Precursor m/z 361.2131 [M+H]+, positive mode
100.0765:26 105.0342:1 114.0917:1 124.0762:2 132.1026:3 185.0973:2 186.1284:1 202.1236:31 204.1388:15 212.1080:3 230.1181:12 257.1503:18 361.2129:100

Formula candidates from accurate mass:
C21H24N6 (-1.2 ppm), C20H28N2O4 (+2.5 ppm), C19H31F2O2P (+7.9 ppm); 40 CHNOPSFCl formulas within 10 ppm
Top-ranked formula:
C20H28N2O4
What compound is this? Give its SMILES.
O=C(NCC1CCC(CO)O1)N1CCCC2OC(c3ccccc3)CC21
Instrument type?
Bruker timsTOF Pro 2
Energy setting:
20 eV
Collision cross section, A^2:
185.8
